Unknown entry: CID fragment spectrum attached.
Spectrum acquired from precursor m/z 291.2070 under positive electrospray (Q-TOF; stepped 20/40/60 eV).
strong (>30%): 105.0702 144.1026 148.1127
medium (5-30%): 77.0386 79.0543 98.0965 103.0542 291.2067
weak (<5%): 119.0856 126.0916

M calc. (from [M+H]+): 291.2070 - 1.0073 = 290.1997 Da
For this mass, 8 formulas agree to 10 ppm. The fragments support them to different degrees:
C17H26N2O2 +1.0 ppm, 100%
C10H26N8S -1.3 ppm, 10%
C14H27FN2O3 -2.9 ppm, 24%
C10H23FN8O +6.3 ppm, 11%
The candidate C17H26N2O2 wins on explained fragment intensity; error +1.0 ppm, RDBE 6.
Reading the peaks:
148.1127 C10H14N+, loss of C7H13NO2
144.1026 C7H14NO2+, loss of C10H13N
126.0916 C7H12NO+, loss of C10H15NO
119.0856 C9H11+, loss of C8H16N2O2
105.0702 C8H9+, loss of C9H18N2O2
103.0542 C8H7+, loss of C9H20N2O2
98.0965 C6H12N+, loss of C11H15NO2
79.0543 C6H7+, loss of C11H20N2O2
77.0386 C6H5+, loss of C11H22N2O2; phenyl
Fragment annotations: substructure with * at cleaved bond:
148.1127 *CCN(*)CCc1ccccc1
126.0916 *C(=O)C1(C)CCCNC1
105.0702 *CCc1ccccc1
103.0542 *CCc1ccccc1
All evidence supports C17H26N2O2 with the connectivity CC1(C(=O)N(CCO)CCc2ccccc2)CCCNC1.
